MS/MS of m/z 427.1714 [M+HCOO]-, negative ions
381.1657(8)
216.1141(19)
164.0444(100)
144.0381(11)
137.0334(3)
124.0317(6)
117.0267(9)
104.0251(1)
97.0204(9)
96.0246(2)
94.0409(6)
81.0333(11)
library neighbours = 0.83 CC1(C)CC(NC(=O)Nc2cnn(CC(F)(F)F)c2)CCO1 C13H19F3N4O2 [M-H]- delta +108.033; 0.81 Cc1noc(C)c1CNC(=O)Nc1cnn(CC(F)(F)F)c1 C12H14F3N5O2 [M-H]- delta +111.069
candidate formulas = C17H21F3N6O (+0.8 ppm), C17H29F2O5P (+3.0 ppm), C17H31ClO7 (-6.9 ppm), C9H22F4N8O4 (+8.3 ppm); 88 CHNOPSFCl formulas within 10 ppm
formula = C17H21F3N6O
fragments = 381.1657 C17H20F3N6O-, 216.1141 C12H14N3O-, 164.0444 C5H5F3N3-, 144.0381 C5H4F2N3-, 124.0317 C5H3FN3-, 94.0409 C4H4N3-, 81.0333 C5H5O-
smiles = O=C(Nc1cnn(CC(F)(F)F)c1)NC1CCN(Cc2ccncc2)CC1
instrument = Bruker timsTOF Pro 2
collision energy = 40 eV
ccs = 207.4
